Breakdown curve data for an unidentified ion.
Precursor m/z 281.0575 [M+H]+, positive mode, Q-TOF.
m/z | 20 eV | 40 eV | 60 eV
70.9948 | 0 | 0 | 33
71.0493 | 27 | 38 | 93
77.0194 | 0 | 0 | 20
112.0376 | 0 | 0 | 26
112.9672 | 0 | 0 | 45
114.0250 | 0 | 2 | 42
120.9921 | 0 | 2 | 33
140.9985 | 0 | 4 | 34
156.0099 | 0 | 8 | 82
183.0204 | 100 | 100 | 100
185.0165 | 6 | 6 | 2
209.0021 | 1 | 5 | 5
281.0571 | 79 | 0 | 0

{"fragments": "183.0204 C5H6F3N2S+, 114.0250 C4H6N2S+, 71.0493 C4H7O+", "formula": "C10H11F3N2O2S", "smiles": "Cc1nc(NC(=O)C2CCCO2)sc1C(F)(F)F"}
